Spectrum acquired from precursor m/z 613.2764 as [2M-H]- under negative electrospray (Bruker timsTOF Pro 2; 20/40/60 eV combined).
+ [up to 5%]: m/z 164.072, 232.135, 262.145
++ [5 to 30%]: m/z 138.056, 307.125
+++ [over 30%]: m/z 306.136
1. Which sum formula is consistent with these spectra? C16H21NO5
2. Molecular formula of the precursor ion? C32H41N2O10-
3. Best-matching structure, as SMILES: Cc1coc(C)c1C(=O)NC1CCOC2(C1)CC(C(=O)O)C2
4. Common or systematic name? 8-(2,4-dimethylfuran-3-amido)-5-oxaspiro[3.5]nonane-2-carboxylic acid
